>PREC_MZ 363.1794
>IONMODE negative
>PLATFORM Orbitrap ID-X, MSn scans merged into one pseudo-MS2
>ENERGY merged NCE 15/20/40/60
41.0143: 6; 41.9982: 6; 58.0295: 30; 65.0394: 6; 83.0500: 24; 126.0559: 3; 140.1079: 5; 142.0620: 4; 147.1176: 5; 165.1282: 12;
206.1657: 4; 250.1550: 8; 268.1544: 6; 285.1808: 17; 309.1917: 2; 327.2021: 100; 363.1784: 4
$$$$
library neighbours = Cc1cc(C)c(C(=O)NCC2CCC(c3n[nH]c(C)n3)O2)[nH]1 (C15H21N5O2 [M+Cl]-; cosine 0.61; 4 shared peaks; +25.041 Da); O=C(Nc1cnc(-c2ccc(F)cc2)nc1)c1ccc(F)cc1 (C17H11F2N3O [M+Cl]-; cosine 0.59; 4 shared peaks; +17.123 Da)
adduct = [M+Cl]-
formula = C15H28N4O4
precursor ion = C15H28ClN4O4-
fragments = 327.2021 C15H27N4O4-, 268.1544 C14H22NO4-, 250.1550 C13H20N3O2-, 165.1282 C11H17O-, 83.0500 C5H7O-, 58.0295 C2H4NO-, 41.9982 CNO-, 41.0143 CHN2-
diagnostic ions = 41.9982 = cyanate
rdbe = 4
class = Carboxylic acids and derivatives / Amino acids, peptides, and analogues
groups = carboxylic acid; amide; alcohol; guanidine
name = Peramivir
smiles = CCC(CC)C(NC(C)=O)C1C(N=C(N)N)CC(C(=O)O)C1O
